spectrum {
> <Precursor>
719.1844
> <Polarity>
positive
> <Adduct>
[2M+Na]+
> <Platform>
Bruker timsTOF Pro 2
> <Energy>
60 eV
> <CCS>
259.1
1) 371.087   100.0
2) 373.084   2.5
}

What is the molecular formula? C17H20N2O2S2.
